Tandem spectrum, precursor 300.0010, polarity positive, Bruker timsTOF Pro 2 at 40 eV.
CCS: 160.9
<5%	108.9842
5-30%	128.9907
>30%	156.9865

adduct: [M+H]+
formula: C11H7ClFN3O2S
smiles: NC(=O)c1cnc(NC(=O)c2ccc(F)cc2Cl)s1
name: 2-(2-chloro-4-fluorobenzamido)-1,3-thiazole-5-carboxamide
